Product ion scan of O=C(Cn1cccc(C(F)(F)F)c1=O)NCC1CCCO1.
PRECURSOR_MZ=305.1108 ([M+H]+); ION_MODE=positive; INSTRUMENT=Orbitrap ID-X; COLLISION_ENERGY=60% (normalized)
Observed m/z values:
peak 85.0646 5
peak 102.0912 3
peak 144.0255 7
peak 146.0211 21
peak 148.0367 100
peak 164.0318 6
peak 176.0319 7
peak 194.0424 15
